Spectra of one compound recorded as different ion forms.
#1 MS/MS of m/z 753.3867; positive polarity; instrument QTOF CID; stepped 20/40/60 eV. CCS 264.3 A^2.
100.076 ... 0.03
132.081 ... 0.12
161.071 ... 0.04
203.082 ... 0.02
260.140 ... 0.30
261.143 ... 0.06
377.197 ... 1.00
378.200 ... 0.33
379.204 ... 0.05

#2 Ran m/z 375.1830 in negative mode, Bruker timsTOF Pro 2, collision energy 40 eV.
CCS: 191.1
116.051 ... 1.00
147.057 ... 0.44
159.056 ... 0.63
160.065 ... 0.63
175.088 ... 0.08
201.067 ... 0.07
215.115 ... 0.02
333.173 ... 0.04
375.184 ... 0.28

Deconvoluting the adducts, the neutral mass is 376.1897 from 753.3867 as [2M+H]+; 376.1903 from 375.1830 as [M-H]-.
formula: C22H24N4O2
fragments: from the [M-H]- precursor, 175.088 C10H11N2O-; 160.065 C9H8N2O-; 159.056 C9H7N2O-; 147.057 C8H7N2O-; 116.051 C8H6N-
smiles: Cc1[nH]c(=O)c(C#N)c(C)c1CCC(=O)NCCCn1ccc2ccccc21
name: 3-(5-cyano-2,4-dimethyl-6-oxo-1,6-dihydropyridin-3-yl)-N-[3-(1H-indol-1-yl)propyl]propanamide
